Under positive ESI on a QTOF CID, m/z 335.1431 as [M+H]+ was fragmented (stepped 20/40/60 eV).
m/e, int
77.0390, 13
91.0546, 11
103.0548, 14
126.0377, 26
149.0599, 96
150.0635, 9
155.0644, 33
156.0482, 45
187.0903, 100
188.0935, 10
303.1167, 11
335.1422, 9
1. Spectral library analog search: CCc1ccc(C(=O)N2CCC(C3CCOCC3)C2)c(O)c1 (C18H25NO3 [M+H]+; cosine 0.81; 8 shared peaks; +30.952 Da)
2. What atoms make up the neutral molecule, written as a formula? C17H22N2O3S
3. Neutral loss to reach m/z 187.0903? C9H8O2
4. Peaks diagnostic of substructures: 91.0546 = benzyl/tropylium, 77.0390 = phenyl
5. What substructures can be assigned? amide, phenol, methoxy, benzene ring, thiazole
6. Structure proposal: CCc1cccc(C(=O)N(C)Cc2csc(C(C)OC)n2)c1O
7. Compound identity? 3-ethyl-2-hydroxy-N-{[2-(1-methoxyethyl)-1,3-thiazol-4-yl]methyl}-N-methylbenzamide
